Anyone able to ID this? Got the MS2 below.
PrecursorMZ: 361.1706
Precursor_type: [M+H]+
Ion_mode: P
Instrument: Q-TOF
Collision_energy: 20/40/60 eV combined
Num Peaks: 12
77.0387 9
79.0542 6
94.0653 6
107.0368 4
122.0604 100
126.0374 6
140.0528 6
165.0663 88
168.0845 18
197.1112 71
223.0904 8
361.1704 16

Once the [M+H]+ adduct is accounted for, M = 361.1706 - 1.0073 = 360.1633 Da.
The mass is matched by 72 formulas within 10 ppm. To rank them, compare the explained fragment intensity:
C15H25FN4O3S +0.5 ppm, 100%
C16H29N2O3PS -0.9 ppm, 100%
C18H24N4O2S +3.7 ppm, 100%
Fragment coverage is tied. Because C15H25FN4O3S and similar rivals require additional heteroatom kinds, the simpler C18H24N4O2S is chosen (+3.7 ppm; RDBE 9).
Observed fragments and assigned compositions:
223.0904 C11H15N2OS+, loss of C7H10N2O
197.1112 C10H17N2S+, loss of C8H8N2O2
168.0845 C9H14NS+, loss of C9H11N3O2
165.0663 C8H9N2O2+, loss of C10H16N2S
140.0528 C7H10NS+, loss of C11H15N3O2
126.0374 C6H8NS+, loss of C12H17N3O2
122.0604 C7H8NO+, loss of C11H17N3OS
94.0653 C6H8N+, loss of C12H17N3O2S
77.0387 C6H5+, loss of C12H20N4O2S
Structural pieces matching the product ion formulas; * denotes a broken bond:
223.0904 *C(=O)N1CCCC(c2nc(CC)cs2)C1
197.1112 *N1CCCC(c2nc(CC)cs2)C1
165.0663 *C(=O)NCc1cccc(OC)n1
126.0374 *C(*)c1nc(CC)cs1
Final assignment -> 3-(4-ethyl-1,3-thiazol-2-yl)-N-[(6-methoxypyridin-2-yl)methyl]piperidine-1-carboxamide, C18H24N4O2S, c1sc(C2CCCN(C(=O)NCc3cccc(OC)n3)C2)nc1CC
